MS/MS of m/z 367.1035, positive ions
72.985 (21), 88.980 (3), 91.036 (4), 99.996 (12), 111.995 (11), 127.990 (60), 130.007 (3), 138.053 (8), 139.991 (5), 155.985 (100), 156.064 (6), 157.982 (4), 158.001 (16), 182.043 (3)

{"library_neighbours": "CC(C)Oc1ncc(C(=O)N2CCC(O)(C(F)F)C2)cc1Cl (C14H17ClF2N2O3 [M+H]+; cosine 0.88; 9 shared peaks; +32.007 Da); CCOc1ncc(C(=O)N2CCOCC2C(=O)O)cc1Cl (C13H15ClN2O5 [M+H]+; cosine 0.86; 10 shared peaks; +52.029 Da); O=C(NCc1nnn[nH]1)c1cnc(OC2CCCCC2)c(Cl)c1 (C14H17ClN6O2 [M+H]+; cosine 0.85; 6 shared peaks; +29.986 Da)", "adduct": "[M+H]+", "candidate_formulas": "C11H24Cl2N2O7 (+0.5 ppm), C15H18ClF3N2O3 (+1.1 ppm), C20H21Cl2FO (+2.4 ppm), C18H17ClF2N2O2 (+4.3 ppm), C21H16ClFN2O (+7.4 ppm); 141 CHNOPSFCl formulas within 10 ppm", "formula": "C15H18ClF3N2O3", "fragments": "156.064 C5H9F3NO+; 138.053 C5H7F3N+; 127.990 C5H3ClNO+; 91.036 C4H5F2+", "rdbe": "6", "name": "1-[5-chloro-6-(2-methylpropoxy)pyridine-3-carbonyl]-3-(trifluoromethyl)pyrrolidin-3-ol", "smiles": "CC(C)COc1ncc(C(=O)N2CCC(O)(C(F)(F)F)C2)cc1Cl", "instrument": "Bruker timsTOF Pro 2", "collision_energy": "60 eV", "ccs": "184.7"}
